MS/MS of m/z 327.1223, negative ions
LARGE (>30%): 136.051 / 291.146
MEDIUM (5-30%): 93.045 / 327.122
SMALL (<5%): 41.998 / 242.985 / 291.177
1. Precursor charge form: [M+Cl]-
2. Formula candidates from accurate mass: C14H28O2S2 (-0.6 ppm), C14H20N4O3 (-2.2 ppm), C14H23ClF2N2 (+3.8 ppm); 8 CHNOPSFCl formulas within 5 ppm
3. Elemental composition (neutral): C14H20N4O3
4. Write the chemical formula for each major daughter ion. 291.146 C14H19N4O3-; 136.051 C6H6N3O-; 93.045 C5H5N2-
5. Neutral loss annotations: ClH (hydrogen chloride) to 291.146
6. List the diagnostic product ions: 41.998 = cyanate
7. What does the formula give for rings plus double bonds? 7
8. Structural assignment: CC1(C)CC(NC(=O)Nc2ccc(C(N)=O)nc2)CCO1
9. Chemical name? 5-{[(2,2-dimethyloxan-4-yl)carbamoyl]amino}pyridine-2-carboxamide
10. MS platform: Orbitrap ID-X
11. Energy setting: stepped or merged NCE 15/20/60
